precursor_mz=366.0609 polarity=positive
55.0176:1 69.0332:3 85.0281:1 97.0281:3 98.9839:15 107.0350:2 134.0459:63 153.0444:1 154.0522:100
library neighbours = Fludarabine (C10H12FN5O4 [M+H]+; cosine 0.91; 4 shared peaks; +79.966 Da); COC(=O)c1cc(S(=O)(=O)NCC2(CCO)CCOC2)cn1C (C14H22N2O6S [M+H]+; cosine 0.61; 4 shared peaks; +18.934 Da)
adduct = [M+H]+
formula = C10H13FN5O7P
fragments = 154.0522 C5H5FN5+; 134.0459 C5H4N5+; 98.9839 H4O4P+; 97.0281 C5H5O2+
smiles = Nc1nc(F)nc2c1ncn2C1OC(COP(=O)(O)O)C(O)C1O
name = fludarabine phosphate
instrument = Orbitrap ID-X
collision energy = NCE 60
